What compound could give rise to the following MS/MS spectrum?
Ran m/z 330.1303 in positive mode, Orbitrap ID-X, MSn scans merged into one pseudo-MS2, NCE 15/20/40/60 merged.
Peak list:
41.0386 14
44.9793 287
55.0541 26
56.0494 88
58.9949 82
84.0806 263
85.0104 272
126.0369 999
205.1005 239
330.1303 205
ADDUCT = [M+H]+
PRECURSOR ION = C14H24N3O2S2+
FRAGMENTS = 126.0369 C6H8NS+; 84.0806 C5H10N+; 44.9793 CHS+
DIAGNOSTIC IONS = 84.0806 = tetrahydropyridinium (piperidine type)
FORMULA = C14H23N3O2S2
GROUPS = tertiary amine; sulfonamide; piperidine; thiazole
SMILES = Cc1nc(C)c(CN2CCCC(NS(=O)(=O)C3CC3)C2)s1
NAME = N-{1-[(2,4-dimethyl-1,3-thiazol-5-yl)methyl]piperidin-3-yl}cyclopropanesulfonamide
